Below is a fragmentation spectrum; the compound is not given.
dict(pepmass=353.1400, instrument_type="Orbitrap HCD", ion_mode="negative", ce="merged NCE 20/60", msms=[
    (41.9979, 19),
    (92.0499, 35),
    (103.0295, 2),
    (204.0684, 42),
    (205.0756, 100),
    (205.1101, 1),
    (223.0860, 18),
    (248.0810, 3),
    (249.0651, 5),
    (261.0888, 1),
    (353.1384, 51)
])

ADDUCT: [M-H]-
NEUTRAL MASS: 354.1481
FORMULA: C22H18N4O
RDBE: 16
GROUPS: amide; benzene ring; pyridine
SMILES: c1cccc2nc(-c3ccncc3)cc(C(=O)NCCc3ccncc3)c12
